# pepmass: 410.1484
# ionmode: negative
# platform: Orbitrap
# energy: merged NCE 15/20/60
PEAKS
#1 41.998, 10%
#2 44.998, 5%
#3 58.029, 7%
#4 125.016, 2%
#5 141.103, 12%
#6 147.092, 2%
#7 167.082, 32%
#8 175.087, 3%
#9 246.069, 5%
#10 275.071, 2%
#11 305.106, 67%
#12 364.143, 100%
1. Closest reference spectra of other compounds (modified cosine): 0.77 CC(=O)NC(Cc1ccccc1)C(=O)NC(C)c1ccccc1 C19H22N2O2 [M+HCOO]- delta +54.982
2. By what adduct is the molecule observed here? [M+HCOO]-
3. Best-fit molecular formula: C18H24ClN3O3
4. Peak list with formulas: 364.143 C18H23ClN3O3-; 305.106 C16H18ClN2O2-; 246.069 C14H13ClNO-; 167.082 C8H11N2O2-; 141.103 C7H13N2O-; 58.029 C2H4NO-; 41.998 CNO-
5. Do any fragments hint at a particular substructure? 41.998 = cyanate
6. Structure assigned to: 1-[3-(4-chlorophenyl)-3-acetamidopropanamido]-N-methylcyclopentane-1-carboxamide
7. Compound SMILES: CNC(=O)C1(NC(=O)CC(NC(C)=O)c2ccc(Cl)cc2)CCCC1
